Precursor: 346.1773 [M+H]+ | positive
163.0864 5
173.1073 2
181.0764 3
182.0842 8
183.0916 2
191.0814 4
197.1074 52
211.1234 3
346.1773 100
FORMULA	C19H19N7
FRAGMENTS	211.1234 C14H15N2+; 197.1074 C13H13N2+; 182.0842 C12H10N2+; 181.0764 C12H9N2+
SMILES	Cc1cc(N(C)C2CN(c3ccc4nncn4n3)C2)c2ccccc2n1
INSTRUMENT	Orbitrap ID-X, MSn scans merged into one pseudo-MS2
COLLISION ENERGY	stepped or merged NCE 20/30/40/60
